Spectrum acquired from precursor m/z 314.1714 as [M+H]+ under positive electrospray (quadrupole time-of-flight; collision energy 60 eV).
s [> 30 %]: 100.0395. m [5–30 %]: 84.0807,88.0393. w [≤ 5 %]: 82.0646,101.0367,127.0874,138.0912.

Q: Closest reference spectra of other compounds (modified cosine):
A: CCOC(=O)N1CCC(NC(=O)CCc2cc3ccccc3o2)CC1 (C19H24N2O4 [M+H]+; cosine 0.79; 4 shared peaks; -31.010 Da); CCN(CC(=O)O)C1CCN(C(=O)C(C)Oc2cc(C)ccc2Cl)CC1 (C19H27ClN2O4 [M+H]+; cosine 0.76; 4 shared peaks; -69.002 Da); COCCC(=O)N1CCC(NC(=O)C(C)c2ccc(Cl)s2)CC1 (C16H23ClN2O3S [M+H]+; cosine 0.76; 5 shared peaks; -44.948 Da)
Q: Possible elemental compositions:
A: C10H19F4N7 (+1.0 ppm), C14H23N3O5 (+1.1 ppm), C18H23N3S (+9.1 ppm); 26 CHNOPSFCl formulas within 10 ppm
Q: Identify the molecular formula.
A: C14H23N3O5
Q: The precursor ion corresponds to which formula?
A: C14H24N3O5+
Q: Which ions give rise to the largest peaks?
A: 127.0874 C6H11N2O+; 100.0395 C4H6NO2+; 88.0393 C3H6NO2+; 84.0807 C5H10N+; 82.0646 C5H8N+
Q: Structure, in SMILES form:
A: CCOC(=O)NC1CCCN(C(=O)CCN2CCOC2=O)C1
